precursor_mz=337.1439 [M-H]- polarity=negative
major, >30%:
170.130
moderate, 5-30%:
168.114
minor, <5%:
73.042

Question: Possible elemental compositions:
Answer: C16H23ClN4O2 (+0.7 ppm), C11H23ClF4N4O (+4.5 ppm), C19H27FS2 (-7.8 ppm); 53 CHNOPSFCl formulas within 10 ppm
Question: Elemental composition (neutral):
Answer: C16H23ClN4O2
Question: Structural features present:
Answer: amide; secondary amine; urea; benzene ring; piperidine; aryl chloride
Question: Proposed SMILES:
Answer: O=C(CNC(=O)NCc1ccc(Cl)cc1)NCC1CCNCC1
Question: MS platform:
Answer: Bruker timsTOF Pro 2
Question: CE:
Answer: 40 eV
Question: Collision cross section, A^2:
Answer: 182.2
